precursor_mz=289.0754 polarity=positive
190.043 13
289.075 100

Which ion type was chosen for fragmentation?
[M+H]+
Monoisotopic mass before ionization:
288.0681
So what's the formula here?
C13H12N4O2S
Structure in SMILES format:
O=C1CCC(=O)N1Cc1csc(Nc2ccccn2)n1
Which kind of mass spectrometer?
Orbitrap ID-X
CE:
20% (normalized)
